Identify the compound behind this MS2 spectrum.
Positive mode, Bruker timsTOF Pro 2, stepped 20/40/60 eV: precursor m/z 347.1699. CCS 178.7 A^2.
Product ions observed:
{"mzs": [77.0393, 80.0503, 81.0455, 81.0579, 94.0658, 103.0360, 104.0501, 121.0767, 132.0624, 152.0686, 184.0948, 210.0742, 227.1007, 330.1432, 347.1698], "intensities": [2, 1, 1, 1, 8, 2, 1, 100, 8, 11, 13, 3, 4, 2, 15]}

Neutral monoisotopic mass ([M+H]+): 347.1699 - 1.0073 = 346.1626 Da
A 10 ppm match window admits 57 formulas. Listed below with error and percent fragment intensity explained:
C15H21F3N4O2 +2.8 ppm, 100%
C13H18N10O2 +3.5 ppm, 100%
C17H22N4O4 -4.3 ppm, 100%
The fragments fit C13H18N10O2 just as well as C15H21F3N4O2, but the true formula is C15H21F3N4O2 (+2.8 ppm, RDBE 6).
Product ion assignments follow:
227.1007 C8H14F3N2O2+, loss of C7H8N2
210.0742 C8H11F3NO2+, loss of C7H11N3
184.0948 C7H13F3NO+, loss of C8H9N3O
152.0686 C6H9F3N+, loss of C9H13N3O2
132.0624 C6H8F2N+, loss of C9H14FN3O2
Candidate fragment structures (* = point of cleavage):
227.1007 *NC(=O)N1CCC(OC)(C(F)(F)F)CC1
210.0742 *C(=O)N1CCC(OC)(C(F)(F)F)CC1
184.0948 *N1CCC(OC)(C(F)(F)F)CC1
152.0686 *N1CCC(*)(C(F)(F)F)CC1
The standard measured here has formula C15H21F3N4O2 and structure C1CCC(NC(=O)N2CCC(OC)(C(F)(F)F)CC2)c2[nH]ncc21.
Similar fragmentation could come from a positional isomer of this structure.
